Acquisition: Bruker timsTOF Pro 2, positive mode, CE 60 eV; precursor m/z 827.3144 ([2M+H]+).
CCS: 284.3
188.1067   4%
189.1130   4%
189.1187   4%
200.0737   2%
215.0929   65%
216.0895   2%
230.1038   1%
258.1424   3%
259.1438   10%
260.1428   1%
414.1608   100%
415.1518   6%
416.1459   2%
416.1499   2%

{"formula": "C20H23N5O3S", "precursor_ion": "C40H47N10O6S2+", "fragments": "215.0929 C11H11N4O+, 189.1130 C10H13N4+", "rdbe": "12", "smiles": "Cc1cc(C)n(-c2ccc(NC(=O)NCCS(=O)(=O)Cc3ccccc3)cn2)n1"}
